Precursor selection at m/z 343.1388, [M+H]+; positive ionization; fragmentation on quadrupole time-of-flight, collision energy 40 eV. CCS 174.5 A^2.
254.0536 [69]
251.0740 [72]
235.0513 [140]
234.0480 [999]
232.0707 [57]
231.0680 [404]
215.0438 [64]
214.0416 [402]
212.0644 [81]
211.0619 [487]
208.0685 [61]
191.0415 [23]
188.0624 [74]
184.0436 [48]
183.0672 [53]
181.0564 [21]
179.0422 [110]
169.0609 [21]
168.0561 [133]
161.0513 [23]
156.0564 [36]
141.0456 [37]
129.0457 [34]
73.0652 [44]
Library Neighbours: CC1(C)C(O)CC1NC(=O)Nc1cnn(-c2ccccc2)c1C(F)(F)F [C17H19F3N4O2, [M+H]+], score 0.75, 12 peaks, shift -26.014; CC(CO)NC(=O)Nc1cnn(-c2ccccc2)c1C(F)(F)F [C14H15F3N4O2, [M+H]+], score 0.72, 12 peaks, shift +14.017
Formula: C15H17F3N4O2
Precursor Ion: C15H18F3N4O2+
Groups: alcohol; urea; benzene ring; pyrazole; trifluoromethyl
Smiles: CC(C)(CO)NC(=O)Nc1cnn(-c2ccccc2)c1C(F)(F)F
